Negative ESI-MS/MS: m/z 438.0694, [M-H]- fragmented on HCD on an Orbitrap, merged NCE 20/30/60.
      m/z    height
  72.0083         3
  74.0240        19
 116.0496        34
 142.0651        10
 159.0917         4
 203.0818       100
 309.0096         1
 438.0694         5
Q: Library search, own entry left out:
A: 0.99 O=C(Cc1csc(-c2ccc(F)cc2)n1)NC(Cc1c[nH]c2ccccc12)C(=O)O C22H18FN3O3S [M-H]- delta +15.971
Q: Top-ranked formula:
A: C22H18ClN3O3S
Q: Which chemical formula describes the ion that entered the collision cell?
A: C22H17ClN3O3S-
